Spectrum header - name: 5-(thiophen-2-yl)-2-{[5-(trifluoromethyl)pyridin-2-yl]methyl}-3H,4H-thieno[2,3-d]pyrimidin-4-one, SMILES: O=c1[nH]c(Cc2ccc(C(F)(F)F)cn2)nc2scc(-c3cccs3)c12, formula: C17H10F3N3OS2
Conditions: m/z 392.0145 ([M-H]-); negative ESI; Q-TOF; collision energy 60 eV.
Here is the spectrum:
165.0273; 1000 / 185.0336; 727 / 138.0162; 474 [C7H2F2N-] / 118.0095; 231 [C7HFN-] / 145.0207; 67 / 98.0037; 51 / 304.9875; 27 [C16H5N2OS2-] / 125.0137; 26
CCS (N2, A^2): 185.9
